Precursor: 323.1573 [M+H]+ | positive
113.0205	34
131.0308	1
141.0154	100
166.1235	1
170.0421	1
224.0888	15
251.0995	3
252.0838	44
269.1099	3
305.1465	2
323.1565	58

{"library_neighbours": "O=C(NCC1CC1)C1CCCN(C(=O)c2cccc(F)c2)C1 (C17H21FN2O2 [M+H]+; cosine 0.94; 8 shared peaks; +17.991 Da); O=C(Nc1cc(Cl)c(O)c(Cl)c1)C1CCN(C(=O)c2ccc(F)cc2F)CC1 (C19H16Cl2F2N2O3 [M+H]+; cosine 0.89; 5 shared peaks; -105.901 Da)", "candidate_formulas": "C10H20F2N8S (+0.2 ppm), C12H18N8O3 (-0.5 ppm), C17H20F2N2O2 (+2.3 ppm); 37 CHNOPSFCl formulas within 10 ppm", "formula": "C17H20F2N2O2", "precursor_ion": "C17H21F2N2O2+", "groups": "amide; benzene ring; piperidine; aryl fluoride", "smiles": "O=C(NCC1CC1)C1CCCN(C(=O)c2cc(F)cc(F)c2)C1", "instrument": "Bruker timsTOF Pro 2", "collision_energy": "20/40/60 eV combined"}
